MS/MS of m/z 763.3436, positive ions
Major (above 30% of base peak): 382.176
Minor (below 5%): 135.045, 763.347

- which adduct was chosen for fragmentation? [2M+H]+
- State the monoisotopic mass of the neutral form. 381.1689
- Neutral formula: C21H23N3O4
- Which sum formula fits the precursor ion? C42H47N6O8+
- Top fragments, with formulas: 382.176 C21H24N3O4+
- Can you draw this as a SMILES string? CC(Nc1ccc(N2CCCC2=O)cc1)C(=O)NCc1ccc2c(c1)OCO2
- MS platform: Bruker timsTOF Pro 2
- Energy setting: 20 eV
- CCS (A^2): 266.4
